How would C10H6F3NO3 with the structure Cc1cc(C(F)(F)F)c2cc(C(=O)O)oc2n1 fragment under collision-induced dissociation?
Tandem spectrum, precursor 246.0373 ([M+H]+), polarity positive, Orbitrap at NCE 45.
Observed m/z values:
# Mass	Relative	Annotation
127.035	0.15
154.046	0.25	C8H6F2N+
172.037	0.21	C8H5F3N+
174.053	0.54	C8H7F3N+
202.047	1.00	C9H7F3NO+
246.037	0.64	C10H7F3NO3+
